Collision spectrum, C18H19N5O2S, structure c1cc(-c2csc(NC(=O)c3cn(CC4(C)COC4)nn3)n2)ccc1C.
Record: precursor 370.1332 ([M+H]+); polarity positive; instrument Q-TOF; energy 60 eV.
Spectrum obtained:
mz,intensity,formula
105.0708,53,
115.0551,35,
134.0192,100,
147.0275,45,
148.0349,70,
149.0429,67,
203.0643,52,
217.0440,55,C11H9N2OS+
